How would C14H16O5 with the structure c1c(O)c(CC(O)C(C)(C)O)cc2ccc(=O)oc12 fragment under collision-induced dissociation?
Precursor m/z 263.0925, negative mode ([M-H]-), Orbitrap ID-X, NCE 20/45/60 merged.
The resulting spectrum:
#mass/charge	relative abundance	label
137.060	0.044
147.045	0.203	C9H7O2-
175.039	0.906	C10H7O3-
187.039	0.097	C11H7O3-
211.039	0.076	C13H7O3-
227.071	0.102	C14H11O3-
245.081	0.189	C14H13O4-
263.091	1.000	C14H15O5-
